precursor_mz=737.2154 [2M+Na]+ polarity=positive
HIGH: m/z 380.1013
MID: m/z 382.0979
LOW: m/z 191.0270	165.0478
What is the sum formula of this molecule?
C16H18F3N3OS
For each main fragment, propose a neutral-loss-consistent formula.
380.1013 C16H18F3N3NaOS+
Q: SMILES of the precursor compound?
C(NC(=O)NC(C)c1nc(C)cs1)c1ccccc1CC(F)(F)F
MS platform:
Bruker timsTOF Pro 2
Collision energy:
20/40/60 eV combined
Collision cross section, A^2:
255.0
